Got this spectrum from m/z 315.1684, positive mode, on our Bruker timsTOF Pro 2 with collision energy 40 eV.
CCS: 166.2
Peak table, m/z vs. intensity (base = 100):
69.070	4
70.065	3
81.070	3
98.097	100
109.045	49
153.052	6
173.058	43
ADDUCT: [M+H]+
FORMULA: C16H21F3N2O
RDBE: 6
GROUPS: amide, primary amine, benzene ring, piperidine, trifluoromethyl
SMILES: CC1CC(N)CCN1C(=O)CC(c1ccccc1)C(F)(F)F
